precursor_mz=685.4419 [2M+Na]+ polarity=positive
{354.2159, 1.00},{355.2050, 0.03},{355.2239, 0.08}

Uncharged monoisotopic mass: 331.2260
What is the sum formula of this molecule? C19H29N3O2
Which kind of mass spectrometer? Bruker timsTOF Pro 2
Energy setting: 20 eV
Collision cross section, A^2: 280.5
